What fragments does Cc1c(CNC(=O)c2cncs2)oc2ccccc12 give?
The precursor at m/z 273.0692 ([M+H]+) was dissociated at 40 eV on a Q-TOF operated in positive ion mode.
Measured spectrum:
[86.0068,40% 91.0552,4% 115.0555,14% 117.0708,7% 127.0548,4% 129.0128,21% 145.0656,100%]
